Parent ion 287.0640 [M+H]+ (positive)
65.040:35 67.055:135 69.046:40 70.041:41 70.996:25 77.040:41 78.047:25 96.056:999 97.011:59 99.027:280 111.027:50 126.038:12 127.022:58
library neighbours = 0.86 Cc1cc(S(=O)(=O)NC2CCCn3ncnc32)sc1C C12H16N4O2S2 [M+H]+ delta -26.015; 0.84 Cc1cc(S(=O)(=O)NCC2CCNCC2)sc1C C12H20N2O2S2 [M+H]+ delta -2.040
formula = C10H14N4O2S2
fragments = 111.027 C6H7S+; 99.027 C5H7S+; 97.011 C5H5S+; 96.056 C4H6N3+; 70.041 C2H4N3+
smiles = n1c[nH]nc1C(C)NS(=O)(=O)c1cc(C)c(C)s1
name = 4,5-dimethyl-N-[1-(1H-1,2,4-triazol-3-yl)ethyl]thiophene-2-sulfonamide
instrument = Bruker timsTOF Pro 2
collision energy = 60 eV
ccs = 166.3
